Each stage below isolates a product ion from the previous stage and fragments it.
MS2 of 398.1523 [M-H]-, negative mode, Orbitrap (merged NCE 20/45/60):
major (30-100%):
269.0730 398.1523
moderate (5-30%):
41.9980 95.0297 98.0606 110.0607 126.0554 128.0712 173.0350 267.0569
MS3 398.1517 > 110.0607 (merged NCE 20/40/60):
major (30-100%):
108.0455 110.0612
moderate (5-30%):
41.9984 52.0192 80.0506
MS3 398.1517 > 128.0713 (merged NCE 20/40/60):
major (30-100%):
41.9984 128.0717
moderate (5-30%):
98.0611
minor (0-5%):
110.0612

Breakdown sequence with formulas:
C21H21FN3O4- -(C15H13FN2O3)-> C6H8NO-
C21H21FN3O4- -(C15H11FN2O2)-> C6H10NO2-
FORMULA	C21H22FN3O4
SMILES	NC(=O)C1(CNC(=O)c2cccc(NC(=O)c3ccc(F)cc3)c2)CCOCC1
